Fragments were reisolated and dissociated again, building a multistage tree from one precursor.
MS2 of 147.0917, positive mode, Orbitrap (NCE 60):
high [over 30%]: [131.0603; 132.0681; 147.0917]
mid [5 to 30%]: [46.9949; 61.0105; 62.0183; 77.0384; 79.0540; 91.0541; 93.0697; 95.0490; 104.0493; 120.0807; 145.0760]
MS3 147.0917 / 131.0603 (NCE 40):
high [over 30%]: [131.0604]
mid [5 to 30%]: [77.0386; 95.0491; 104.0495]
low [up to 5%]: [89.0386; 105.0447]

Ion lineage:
C9H11N2+, minus CH4 gives C8H7N2+
adduct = [M+H]+
formula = C9H10N2
name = 5,6-Dimethylbenzimidazole
smiles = Cc1cc2nc[nH]c2cc1C
